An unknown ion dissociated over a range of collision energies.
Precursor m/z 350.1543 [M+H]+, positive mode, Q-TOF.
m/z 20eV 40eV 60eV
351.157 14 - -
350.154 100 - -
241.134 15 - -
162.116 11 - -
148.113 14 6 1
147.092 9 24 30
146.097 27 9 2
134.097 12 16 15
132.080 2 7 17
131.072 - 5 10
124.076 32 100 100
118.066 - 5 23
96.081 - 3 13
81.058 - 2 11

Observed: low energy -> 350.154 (C17H24N3O3S+) base peak; high energy -> 124.076 (C7H10NO+) base peak.
Question: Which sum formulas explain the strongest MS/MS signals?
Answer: 241.134 C15H17N2O+; 162.116 C10H14N2+; 148.113 C10H14N+; 147.092 C9H11N2+; 146.097 C10H12N+; 134.097 C9H12N+; 132.080 C9H10N+; 124.076 C7H10NO+
Question: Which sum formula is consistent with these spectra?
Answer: C17H23N3O3S
Question: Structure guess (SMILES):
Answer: CN1CCN(Cc2ccc(S(=O)(=O)N(C)C)o2)Cc2ccccc21
